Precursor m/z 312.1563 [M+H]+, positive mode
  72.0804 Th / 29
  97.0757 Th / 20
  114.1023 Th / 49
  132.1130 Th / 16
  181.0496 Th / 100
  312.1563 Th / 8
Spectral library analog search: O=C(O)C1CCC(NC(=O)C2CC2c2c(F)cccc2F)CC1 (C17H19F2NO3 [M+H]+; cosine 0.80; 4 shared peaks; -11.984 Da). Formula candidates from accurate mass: C10H17F4N7 (+2.8 ppm), C14H21N3O5 (+2.9 ppm), C13H26ClNO5 (-3.0 ppm); 14 CHNOPSFCl formulas within 5 ppm. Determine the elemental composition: C14H21N3O5. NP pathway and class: Shikimates and Phenylpropanoids > Phenolic acids (C6-C1) > Simple phenolic acids. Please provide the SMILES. COc1cc(C(=O)OCCCCN=C(N)N)cc(OC)c1O. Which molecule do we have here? Leonurine. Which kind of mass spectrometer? Orbitrap ID-X. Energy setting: NCE 30.
